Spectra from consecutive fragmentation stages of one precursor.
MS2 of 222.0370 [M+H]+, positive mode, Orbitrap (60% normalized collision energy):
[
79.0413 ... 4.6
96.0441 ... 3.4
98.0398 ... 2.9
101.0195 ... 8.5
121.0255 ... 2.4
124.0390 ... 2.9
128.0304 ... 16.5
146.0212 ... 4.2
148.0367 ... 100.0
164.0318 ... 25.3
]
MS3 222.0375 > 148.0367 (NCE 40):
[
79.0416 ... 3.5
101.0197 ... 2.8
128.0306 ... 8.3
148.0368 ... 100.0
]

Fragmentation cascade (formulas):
C8H7F3NO3+ -(C2H2O3)-> C6H5F3N+
Give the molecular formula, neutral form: C8H6F3NO3
Give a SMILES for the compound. O=C(O)Cn1cc(C(F)(F)F)ccc1=O
